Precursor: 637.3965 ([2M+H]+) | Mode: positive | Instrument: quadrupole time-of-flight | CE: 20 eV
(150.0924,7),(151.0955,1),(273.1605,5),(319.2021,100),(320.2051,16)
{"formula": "C18H26N2O3", "fragments": "319.2021 C18H27N2O3+; 273.1605 C16H21N2O2+; 150.0924 C9H12NO+", "smiles": "CCOC1CC(CCNC(=O)NC2COc3ccccc3C2)C1"}
